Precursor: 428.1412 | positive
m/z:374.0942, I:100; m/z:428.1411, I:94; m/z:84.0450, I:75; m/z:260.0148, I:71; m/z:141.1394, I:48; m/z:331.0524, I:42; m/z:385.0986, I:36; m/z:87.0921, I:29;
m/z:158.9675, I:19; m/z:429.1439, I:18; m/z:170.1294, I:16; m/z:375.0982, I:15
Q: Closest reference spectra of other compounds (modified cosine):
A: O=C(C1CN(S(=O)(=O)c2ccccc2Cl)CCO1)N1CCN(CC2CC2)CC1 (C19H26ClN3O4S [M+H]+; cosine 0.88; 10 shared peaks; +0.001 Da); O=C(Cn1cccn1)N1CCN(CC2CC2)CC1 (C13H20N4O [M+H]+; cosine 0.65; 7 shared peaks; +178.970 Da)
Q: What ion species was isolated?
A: [M+H]+
Q: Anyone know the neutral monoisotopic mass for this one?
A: 427.1333
Q: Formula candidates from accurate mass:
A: C19H26ClN3O4S (+1.6 ppm), C12H25F3N3O8P (+1.8 ppm), C17H17N9O5 (-3.1 ppm), C19H19FN7O2P (+4.1 ppm), C33H17N (-5.1 ppm); 199 CHNOPSFCl formulas within 10 ppm
Q: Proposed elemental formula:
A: C19H26ClN3O4S
Q: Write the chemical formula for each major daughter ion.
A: 385.0986 C17H22ClN2O4S+, 374.0942 C15H21ClN3O4S+, 331.0524 C13H16ClN2O4S+, 260.0148 C10H11ClNO3S+, 158.9675 C6H4ClOS+, 141.1394 C8H17N2+, 87.0921 C4H11N2+, 84.0450 C4H6NO+
Q: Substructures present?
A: amide; tertiary amine; sulfonamide; benzene ring; piperazine; morpholine; aryl chloride
Q: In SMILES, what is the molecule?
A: O=C(C1CN(S(=O)(=O)c2ccccc2Cl)CCO1)N1CCN(C2CCC2)CC1
Q: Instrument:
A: Bruker timsTOF Pro 2
Q: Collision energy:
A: 40 eV
Q: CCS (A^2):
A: 187.4
